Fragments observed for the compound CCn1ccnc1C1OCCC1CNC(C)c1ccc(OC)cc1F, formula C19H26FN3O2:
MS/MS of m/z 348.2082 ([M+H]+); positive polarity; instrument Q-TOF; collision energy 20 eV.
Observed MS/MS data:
{153.071, 100} "C9H10FO+"
{196.145, 54} "C10H18N3O+"
{167.118, 19} "C9H15N2O+"
{348.209, 18} "C19H27FN3O2+"
CCS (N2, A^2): 183.1
